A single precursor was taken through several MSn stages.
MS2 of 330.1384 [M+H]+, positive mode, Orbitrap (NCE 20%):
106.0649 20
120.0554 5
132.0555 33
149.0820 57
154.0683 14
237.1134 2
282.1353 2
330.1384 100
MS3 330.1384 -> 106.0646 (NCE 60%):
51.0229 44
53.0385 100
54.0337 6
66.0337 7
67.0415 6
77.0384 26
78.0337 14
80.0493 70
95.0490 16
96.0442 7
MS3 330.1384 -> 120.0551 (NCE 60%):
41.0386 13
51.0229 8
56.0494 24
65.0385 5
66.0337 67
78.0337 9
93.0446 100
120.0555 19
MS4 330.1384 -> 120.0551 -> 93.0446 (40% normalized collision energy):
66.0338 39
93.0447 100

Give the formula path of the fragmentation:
C16H20N5OS+ -(C9H12N4OS)-> C7H8N+
C16H20N5OS+ -(C10H14N2OS)-> C6H6N3+ -(CHN)-> C5H5N2+
Q: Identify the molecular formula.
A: C16H19N5OS
Q: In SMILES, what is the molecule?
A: CSCCC(C(=O)NCc1nnc2ccccn12)n1cccc1
Q: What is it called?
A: 4-(methylsulfanyl)-2-(1H-pyrrol-1-yl)-N-([1,2,4]triazolo[4,3-a]pyridin-3-ylmethyl)butanamide
